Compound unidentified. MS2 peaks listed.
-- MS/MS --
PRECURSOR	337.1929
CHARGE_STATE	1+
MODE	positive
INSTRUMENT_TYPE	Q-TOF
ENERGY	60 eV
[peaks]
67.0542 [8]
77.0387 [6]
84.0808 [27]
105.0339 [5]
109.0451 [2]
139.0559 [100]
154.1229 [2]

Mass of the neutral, [M+H]+ basis: 337.1929 - 1.0073 = 336.1856 Da
Of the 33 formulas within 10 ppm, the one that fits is C18H25FN2O3 (+2.1 ppm, RDBE 7).
Taking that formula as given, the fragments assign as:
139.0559 C8H8FO+, loss of C10H18N2O2
105.0339 C7H5O+, loss of C11H21FN2O2
84.0808 C5H10N+, loss of C13H16FNO3
77.0387 C6H5+, loss of C12H21FN2O3; phenyl
67.0542 C5H7+, loss of C13H19FN2O3
Each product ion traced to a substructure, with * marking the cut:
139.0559 *Cc1ccc(OC)c(F)c1
105.0339 *c1ccc(OC)c(*)c1
84.0808 *NC1CCCC1*
67.0542 *C1CCCC1*
The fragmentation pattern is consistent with COc1ccc(CC(=O)NC2CCCC2N2CCC(O)C2)cc1F, formula C18H25FN2O3.
